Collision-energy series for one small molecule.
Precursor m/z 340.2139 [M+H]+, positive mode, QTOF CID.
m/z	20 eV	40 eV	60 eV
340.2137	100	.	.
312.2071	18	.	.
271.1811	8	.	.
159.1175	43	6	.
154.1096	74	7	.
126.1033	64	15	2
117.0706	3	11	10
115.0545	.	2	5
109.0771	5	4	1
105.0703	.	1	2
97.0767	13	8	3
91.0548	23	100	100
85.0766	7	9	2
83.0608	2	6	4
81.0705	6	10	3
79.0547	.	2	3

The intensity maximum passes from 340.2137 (C19H26N5O+) at low energy to 91.0548 (C7H7+) at high energy.
FRAGMENTS: 159.1175 C12H15+, 154.1096 C6H12N5+, 117.0706 C9H9+, 97.0767 C5H9N2+, 91.0548 C7H7+, 81.0705 C6H9+
FORMULA: C19H25N5O
SMILES: C1(n2ccnn2)CN(C(=O)C2CCC(c3ccccc3)CC2)CC1N
